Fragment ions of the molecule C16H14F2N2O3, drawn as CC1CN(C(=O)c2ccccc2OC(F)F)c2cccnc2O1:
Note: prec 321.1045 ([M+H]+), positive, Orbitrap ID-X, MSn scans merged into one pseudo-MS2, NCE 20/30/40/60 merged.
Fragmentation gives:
{"mz": [53.0022, 58.0651, 65.0385, 69.0134, 74.0150, 75.0228, 86.0963, 93.0334, 95.0291, 95.0603, 109.0759, 113.0396, 121.0283, 123.0240, 123.0351, 171.0252, 321.1049], "rel_int": [3, 3, 9, 3, 20, 100, 3, 3, 15, 2, 2, 40, 6, 56, 31, 53, 3], "ann": ["C3HO+", "C3H8N+", "C5H5+", "", "C6H2+", "C6H3+", "", "C6H5O+", "C6H4F+", "C5H7N2+", "C6H9N2+", "", "C7H5O2+", "C7H4FO+", "", "C8H5F2O2+", "C16H15F2N2O3+"]}
